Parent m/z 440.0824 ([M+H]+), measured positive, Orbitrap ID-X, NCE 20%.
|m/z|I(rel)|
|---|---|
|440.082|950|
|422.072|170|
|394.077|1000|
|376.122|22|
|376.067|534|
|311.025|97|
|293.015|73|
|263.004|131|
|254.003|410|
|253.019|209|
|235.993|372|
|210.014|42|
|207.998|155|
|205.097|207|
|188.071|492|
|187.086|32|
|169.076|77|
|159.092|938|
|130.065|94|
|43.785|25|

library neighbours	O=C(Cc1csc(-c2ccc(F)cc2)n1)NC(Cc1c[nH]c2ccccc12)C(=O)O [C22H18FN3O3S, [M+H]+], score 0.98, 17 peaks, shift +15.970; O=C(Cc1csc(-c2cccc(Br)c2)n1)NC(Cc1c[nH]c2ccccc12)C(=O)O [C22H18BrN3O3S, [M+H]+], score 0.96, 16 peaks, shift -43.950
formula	C22H18ClN3O3S
fragments	422.072 C22H17ClN3O2S+; 394.077 C21H17ClN3OS+; 376.067 C21H15ClN3S+; 253.019 C11H10ClN2OS+; 235.993 C11H7ClNOS+; 205.097 C11H13N2O2+; 188.071 C11H10NO2+; 159.092 C10H11N2+
